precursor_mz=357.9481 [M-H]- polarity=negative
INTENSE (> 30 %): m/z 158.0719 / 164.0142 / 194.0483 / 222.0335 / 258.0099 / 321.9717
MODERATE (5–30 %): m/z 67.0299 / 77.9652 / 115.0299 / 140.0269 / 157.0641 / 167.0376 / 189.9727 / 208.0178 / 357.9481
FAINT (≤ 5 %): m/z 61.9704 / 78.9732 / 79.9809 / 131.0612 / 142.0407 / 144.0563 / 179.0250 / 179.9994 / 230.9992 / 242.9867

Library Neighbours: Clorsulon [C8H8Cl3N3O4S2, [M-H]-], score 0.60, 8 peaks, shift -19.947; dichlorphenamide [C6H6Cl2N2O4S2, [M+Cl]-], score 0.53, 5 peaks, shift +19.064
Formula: C9H11Cl2N3O4S2
Precursor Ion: C9H10Cl2N3O4S2-
Fragments: 321.9717 C9H9ClN3O4S2-, 258.0099 C9H9ClN3O2S-, 222.0335 C9H8N3O2S-, 77.9652 NO2S-, 67.0299 C3H3N2-
Smiles: CN1C(CCl)Nc2cc(Cl)c(S(N)(=O)=O)cc2S1(=O)=O
Name: methyclothiazide
Instrument: Orbitrap ID-X, MSn scans merged into one pseudo-MS2
Collision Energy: stepped or merged NCE 20/30/40/60
